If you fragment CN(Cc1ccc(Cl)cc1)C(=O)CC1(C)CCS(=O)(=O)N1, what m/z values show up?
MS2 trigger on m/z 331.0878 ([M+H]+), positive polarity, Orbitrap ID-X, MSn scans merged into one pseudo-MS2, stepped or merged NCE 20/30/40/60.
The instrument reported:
30-100%: 125.0150
5-30%: 89.0385 / 98.9995 / 90.0463 / 63.0229 / 72.9839
0-5%: 258.0350 / 65.0385 / 134.0269 / 74.9996
